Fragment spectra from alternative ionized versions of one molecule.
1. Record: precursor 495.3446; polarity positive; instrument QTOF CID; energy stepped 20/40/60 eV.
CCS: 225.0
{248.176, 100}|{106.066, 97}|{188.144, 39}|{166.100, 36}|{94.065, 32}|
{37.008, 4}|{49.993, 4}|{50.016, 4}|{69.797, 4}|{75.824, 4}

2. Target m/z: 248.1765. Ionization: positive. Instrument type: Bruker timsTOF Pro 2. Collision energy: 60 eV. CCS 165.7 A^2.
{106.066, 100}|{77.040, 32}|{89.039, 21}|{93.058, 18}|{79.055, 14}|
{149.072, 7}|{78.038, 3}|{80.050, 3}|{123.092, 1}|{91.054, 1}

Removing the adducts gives 247.1687 from 495.3446 as [2M+H]+; 247.1692 from 248.1765 as [M+H]+.
Q: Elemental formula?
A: C14H21N3O
Q: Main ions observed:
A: from the [M+H]+ precursor, 106.066 C7H8N+, 93.058 C6H7N+, 89.039 C7H5+, 79.055 C6H7+, 77.040 C6H5+
Q: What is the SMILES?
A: NC(=O)NCc1ccc(NC2CCCCC2)cc1
